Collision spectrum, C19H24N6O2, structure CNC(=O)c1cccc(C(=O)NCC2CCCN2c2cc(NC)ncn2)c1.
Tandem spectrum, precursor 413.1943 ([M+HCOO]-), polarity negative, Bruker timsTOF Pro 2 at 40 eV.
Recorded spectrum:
intense (over 30%): m/z 367.1904 [C19H23N6O2-]
moderate (5 to 30%): m/z 177.0673 [C9H9N2O2-], 123.0671 [C5H7N4-], 310.1679 [C17H20N5O-], 189.1147 [C10H13N4-], 134.0613 [C8H8NO-], 243.1141 [C14H15N2O2-]
faint (up to 5%): m/z 232.1197 [C11H14N5O-], 120.0447 [C7H6NO-], 186.0928 [C12H12NO-]
CCS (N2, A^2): 199.5
